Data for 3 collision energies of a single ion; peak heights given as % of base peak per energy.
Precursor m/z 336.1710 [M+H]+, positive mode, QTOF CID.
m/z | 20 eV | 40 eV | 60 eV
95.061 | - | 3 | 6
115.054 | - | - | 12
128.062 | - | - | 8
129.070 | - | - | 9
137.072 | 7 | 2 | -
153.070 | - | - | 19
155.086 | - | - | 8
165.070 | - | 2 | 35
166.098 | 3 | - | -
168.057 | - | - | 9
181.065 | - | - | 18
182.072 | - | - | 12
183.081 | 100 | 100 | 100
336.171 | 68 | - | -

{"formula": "C20H21N3O2", "smiles": "Cn1cc(CCC(=O)NCc2ccc(-c3ccc(O)cc3)cc2)cn1"}
